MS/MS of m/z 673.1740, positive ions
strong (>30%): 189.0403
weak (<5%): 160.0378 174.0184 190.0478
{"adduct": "[2M+Na]+", "formula": "C16H14F3NO3", "rdbe": "9", "groups": "amide; methoxy; benzene ring; trifluoromethyl", "smiles": "O(Cc1cccc(C(F)(F)F)c1)c1c(OC)cccc1C(N)=O", "name": "3-methoxy-2-{[3-(trifluoromethyl)phenyl]methoxy}benzamide", "instrument": "Bruker timsTOF Pro 2", "collision_energy": "60 eV", "ccs": "232.7"}
